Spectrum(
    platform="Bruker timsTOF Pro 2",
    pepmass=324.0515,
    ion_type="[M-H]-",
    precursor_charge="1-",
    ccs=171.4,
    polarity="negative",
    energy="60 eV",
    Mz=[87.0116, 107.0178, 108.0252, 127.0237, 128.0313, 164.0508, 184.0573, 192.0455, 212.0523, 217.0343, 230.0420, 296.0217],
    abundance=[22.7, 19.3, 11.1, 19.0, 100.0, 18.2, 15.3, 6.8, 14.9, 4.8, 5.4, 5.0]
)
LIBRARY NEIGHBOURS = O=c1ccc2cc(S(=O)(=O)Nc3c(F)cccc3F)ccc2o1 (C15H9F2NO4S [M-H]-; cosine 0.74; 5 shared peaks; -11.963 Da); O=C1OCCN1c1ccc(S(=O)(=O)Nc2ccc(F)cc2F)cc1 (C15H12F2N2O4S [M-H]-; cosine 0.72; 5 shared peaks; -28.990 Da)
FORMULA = C15H13F2NO3S
GROUPS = aniline nitrogen; sulfonamide; benzene ring; aryl fluoride
SMILES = O=S(=O)(Nc1cc(F)ccc1F)c1ccc2c(c1)CCCO2
